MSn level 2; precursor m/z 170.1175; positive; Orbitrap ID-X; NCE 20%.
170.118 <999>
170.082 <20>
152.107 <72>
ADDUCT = [M+H]+
CANDIDATE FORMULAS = C9H15NO2 (-0.3 ppm)
FORMULA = C9H15NO2
NAME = 3-azabicyclo[3.3.1]nonane-9-carboxylic acid
SMILES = C1CCC2CNCC1C2C(=O)O
